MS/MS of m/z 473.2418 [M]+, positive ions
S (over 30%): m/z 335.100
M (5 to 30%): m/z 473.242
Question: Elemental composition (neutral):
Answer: C27H32F3N2O2+
Question: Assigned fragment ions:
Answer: 335.100 C17H14F3N2O2+
Question: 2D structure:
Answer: c1(-c2n(CC(=O)OC3CC(C)CCC3C(C)C)c3ccccc3[n+]2C)cccc(C(F)(F)F)c1
Question: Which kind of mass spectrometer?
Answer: Orbitrap ID-X
Question: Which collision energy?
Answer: NCE 20
